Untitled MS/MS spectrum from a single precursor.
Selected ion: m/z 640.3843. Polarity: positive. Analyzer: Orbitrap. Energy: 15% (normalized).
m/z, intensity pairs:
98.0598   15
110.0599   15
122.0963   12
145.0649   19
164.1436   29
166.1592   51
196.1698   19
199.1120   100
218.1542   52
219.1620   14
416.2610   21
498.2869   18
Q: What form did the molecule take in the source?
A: [M+H]+
Q: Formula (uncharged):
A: C37H53NO8
Q: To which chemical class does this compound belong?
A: Macrolides and analogues / Milbemycins
Q: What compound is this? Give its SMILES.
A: C1C2CC(CC=C(C)CC(C)C=CC=C3COC4C(O)C(C)=CC(C(=O)O2)C34O)OC12CC(=NOC)C(C)C(C(C)=CC(C)C)O2
Q: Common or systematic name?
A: Moxidectin
